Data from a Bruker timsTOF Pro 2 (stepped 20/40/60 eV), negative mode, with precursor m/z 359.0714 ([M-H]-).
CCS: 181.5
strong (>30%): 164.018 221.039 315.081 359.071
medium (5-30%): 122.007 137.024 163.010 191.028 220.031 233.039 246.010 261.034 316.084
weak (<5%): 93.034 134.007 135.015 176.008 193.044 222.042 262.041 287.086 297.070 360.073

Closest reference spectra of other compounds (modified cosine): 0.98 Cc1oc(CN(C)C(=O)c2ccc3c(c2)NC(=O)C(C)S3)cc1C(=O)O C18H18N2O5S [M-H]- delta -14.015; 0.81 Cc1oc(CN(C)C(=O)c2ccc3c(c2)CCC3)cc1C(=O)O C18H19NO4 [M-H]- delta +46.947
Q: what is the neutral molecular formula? C17H16N2O5S
Assign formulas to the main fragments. 315.081 C16H15N2O3S-; 221.039 C10H9N2O2S-; 164.018 C8H6NOS-
Please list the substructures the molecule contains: carboxylic acid; amide; lactam; thioether; benzene ring; furan
Translate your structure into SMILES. c1(CN(C)C(=O)c2ccc3c(c2)NC(=O)CS3)cc(C(=O)O)c(C)o1
